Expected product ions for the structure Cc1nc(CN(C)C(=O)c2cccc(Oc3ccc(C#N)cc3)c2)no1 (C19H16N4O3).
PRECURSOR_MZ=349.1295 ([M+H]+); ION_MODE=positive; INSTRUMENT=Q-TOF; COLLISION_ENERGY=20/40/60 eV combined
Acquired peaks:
Intense, over 30%: 140.0503	166.0658	222.0562
Moderate, 5 to 30%: 139.0548	194.0604
Faint, up to 5%: 115.0546	193.0523	307.1198	349.1306
Collision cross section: 189.7
